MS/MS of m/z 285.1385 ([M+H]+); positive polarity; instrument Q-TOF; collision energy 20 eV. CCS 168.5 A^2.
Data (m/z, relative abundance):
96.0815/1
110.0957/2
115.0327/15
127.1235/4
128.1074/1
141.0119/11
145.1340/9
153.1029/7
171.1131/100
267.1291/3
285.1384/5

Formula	C12H20N4O2S
Smiles	Cc1csc(NC(=O)NCC2(O)CCN(C)CC2)n1
